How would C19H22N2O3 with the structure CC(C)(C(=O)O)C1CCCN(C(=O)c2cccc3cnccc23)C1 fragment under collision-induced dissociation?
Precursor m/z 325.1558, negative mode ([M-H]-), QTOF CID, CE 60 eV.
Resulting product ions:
	101.040 : 26.4
	102.036 : 2.0
	128.051 : 100.0
	182.048 : 9.6
	197.027 : 4.1
CCS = 180.2
